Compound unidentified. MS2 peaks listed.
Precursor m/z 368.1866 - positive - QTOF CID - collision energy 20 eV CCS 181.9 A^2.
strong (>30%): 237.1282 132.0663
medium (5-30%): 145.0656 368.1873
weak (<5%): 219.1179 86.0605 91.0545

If [M+H]+ is correct, the neutral compound is 368.1866 - 1.0073 = 367.1793 Da.
Within 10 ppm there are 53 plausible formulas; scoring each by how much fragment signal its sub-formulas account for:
C13H27FN5O4P +2.3 ppm, 93%
C22H25NO4 +2.6 ppm, 100%
C12H23F2N7O4 +3.7 ppm, 93%
C15H22FN7O3 +6.8 ppm, 100%
Result: C22H25NO4 (+2.6 ppm, RDBE 11). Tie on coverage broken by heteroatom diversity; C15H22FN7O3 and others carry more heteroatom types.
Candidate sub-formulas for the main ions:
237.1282 C17H17O+, loss of C5H9NO3
219.1179 C17H15+, loss of C5H11NO4
145.0656 C10H9O+, loss of C12H17NO3
132.0663 C5H10NO3+, loss of C17H16O
86.0605 C4H8NO+, loss of C18H18O3
Final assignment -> 4-(3-benzyl-4-phenylbutanoyl)morpholine-3-carboxylic acid, C22H25NO4, O=C(O)C1COCCN1C(=O)CC(Cc1ccccc1)Cc1ccccc1
